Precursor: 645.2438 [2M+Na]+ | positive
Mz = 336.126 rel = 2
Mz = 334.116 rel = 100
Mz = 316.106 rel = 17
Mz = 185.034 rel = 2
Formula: C17H17N3O3
Precursor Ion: C34H34N6NaO6+
Fragments: 334.116 C17H17N3NaO3+; 316.106 C17H15N3NaO2+
Rdbe: 11
Smiles: O=C(NCC(=O)N1CCCc2cccc(O)c21)c1cccnc1
Instrument: Bruker timsTOF Pro 2
Collision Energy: 40 eV
Ccs: 239.4
